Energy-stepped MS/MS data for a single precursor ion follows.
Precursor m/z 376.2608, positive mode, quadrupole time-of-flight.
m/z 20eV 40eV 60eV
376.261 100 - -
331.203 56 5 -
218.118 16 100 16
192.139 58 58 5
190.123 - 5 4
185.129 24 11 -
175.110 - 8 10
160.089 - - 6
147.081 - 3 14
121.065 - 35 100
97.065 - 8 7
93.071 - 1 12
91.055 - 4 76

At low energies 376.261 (C21H34N3O3+) dominates the spectrum; 121.065 (C8H9O+) does so at high energies.
Adduct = [M+H]+
Fragments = 331.203 C19H27N2O3+; 218.118 C13H16NO2+; 192.139 C12H18NO+; 185.129 C9H17N2O2+; 147.081 C10H11O+; 121.065 C8H9O+; 93.071 C7H9+; 91.055 C7H7+
Formula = C21H33N3O3
Name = N-{[4-(dimethylamino)oxan-4-yl]methyl}-2-[(2-methoxyphenyl)methyl]pyrrolidine-1-carboxamide
Smiles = COc1ccccc1CC1CCCN1C(=O)NCC1(N(C)C)CCOCC1
